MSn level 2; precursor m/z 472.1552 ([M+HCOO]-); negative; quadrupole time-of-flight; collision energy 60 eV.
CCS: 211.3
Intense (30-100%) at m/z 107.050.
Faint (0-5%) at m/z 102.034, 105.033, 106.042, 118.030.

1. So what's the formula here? C22H25N3O4S
2. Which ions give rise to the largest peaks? 107.050 C7H7O-, 102.034 C7H4N-
3. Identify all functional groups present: amide; nitrile; sulfonamide; benzene ring; piperidine
4. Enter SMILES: O(CCNC(=O)C1CCN(S(=O)(=O)c2ccc(C#N)cc2)CC1)c1ccc(C)cc1
